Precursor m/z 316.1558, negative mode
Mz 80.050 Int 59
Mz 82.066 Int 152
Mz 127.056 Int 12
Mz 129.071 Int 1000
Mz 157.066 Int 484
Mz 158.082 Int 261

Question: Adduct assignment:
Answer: [M-H]-
Question: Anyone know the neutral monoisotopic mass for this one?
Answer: 317.1627
Question: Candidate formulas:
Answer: C11H23N7O2S (-1.0 ppm), C18H23NO4 (+1.2 ppm), C16H25F2NOS (+1.8 ppm), C16H22F3NO2 (+8.9 ppm); 26 CHNOPSFCl formulas within 10 ppm
Question: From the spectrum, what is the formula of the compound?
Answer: C18H23NO4
Question: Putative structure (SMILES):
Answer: C(=O)(O)C1(COC)CCCN1C(=O)CCC=Cc1ccccc1
Question: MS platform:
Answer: Bruker timsTOF Pro 2
Question: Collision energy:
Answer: 40 eV
Question: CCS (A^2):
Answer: 180.6
